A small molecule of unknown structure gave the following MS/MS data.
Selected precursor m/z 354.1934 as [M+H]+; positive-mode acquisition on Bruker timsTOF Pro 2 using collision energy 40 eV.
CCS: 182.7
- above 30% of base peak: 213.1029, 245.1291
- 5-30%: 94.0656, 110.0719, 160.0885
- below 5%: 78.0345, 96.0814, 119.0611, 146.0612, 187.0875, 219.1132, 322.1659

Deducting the [M+H]+ adduct from the precursor gives 354.1934 - 1.0073 = 353.1861 Da.
Note: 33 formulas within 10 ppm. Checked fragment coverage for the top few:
C16H24FN5O3 -0.6 ppm, 100%
C10H25FN9O2P +2.4 ppm, 100%
C19H23N5O2 +2.7 ppm, 100%
In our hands C19H23N5O2 and C16H24FN5O3 covered the product ions equally; we went with C19H23N5O2 (+2.7 ppm, RDBE 11).
Fragment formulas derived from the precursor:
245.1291 C14H17N2O2+, loss of C5H7N3
213.1029 C13H13N2O+, loss of C6H11N3O
160.0885 C9H10N3+, loss of C10H14N2O2
110.0719 C5H8N3+, loss of C14H16N2O2
94.0656 C6H8N+, loss of C13H16N4O2
Parts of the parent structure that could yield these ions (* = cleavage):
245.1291 *C1CC(OC)CN1CCOc1ccccc1C#N
213.1029 *C1CC(*)N(CCOc2ccccc2C#N)C1
110.0719 *c1nc(C2CC2)n[nH]1
Structure: C(#N)c1ccccc1OCCN1CC(OC)CC1c1nc(C2CC2)n[nH]1 (C19H23N5O2).
